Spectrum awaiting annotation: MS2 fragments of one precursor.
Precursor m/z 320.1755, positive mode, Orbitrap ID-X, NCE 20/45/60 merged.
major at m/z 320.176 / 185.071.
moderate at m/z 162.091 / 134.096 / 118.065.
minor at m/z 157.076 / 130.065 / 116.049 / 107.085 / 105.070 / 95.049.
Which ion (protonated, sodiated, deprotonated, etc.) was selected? [M+H]+
Monoisotopic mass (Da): 319.1685
m/z 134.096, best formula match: C9H12N+
How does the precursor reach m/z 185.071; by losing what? C9H13N
Molecular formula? C20H21N3O
What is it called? N-(2,4-dimethylphenyl)-N,5-dimethyl-1-phenyl-1H-pyrazole-4-carboxamide
Compound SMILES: Cc1ccc(N(C)C(=O)c2cnn(-c3ccccc3)c2C)c(C)c1
